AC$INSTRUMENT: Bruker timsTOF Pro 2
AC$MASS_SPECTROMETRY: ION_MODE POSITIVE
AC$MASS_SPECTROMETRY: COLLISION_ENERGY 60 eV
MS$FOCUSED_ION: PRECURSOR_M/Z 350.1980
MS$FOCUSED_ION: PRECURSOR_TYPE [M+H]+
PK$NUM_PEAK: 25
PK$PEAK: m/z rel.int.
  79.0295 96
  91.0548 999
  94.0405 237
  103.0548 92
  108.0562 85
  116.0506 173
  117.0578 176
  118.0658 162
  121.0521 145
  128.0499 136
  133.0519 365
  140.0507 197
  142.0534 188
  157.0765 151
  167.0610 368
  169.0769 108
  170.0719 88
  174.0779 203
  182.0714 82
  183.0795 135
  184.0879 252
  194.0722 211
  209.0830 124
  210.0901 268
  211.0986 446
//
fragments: 211.0986 C12H11N4+, 174.0779 C8H8N5+, 133.0519 C6H5N4+, 121.0521 C5H5N4+, 118.0658 C8H8N+, 117.0578 C8H7N+, 116.0506 C8H6N+, 91.0548 C7H7+
diagnostic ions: 91.0548 = benzyl/tropylium
formula: C20H23N5O
groups: benzene ring; morpholine
smiles: CC1(C)COC(c2ccccc2)CN1c1nccn2c(C3CC3)nnc12
